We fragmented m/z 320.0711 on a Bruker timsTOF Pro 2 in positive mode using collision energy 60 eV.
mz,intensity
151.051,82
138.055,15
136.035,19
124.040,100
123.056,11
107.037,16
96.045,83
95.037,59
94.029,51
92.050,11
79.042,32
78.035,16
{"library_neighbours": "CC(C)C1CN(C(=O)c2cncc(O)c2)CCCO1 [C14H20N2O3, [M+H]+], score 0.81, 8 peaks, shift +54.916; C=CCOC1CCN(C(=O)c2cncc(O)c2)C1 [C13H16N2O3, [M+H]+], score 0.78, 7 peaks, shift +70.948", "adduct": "[M+H]+", "formula": "C14H13N3O4S", "smiles": "O(C)c1c(OC)ccnc1Cn1nc(-c2cccs2)oc1=O"}
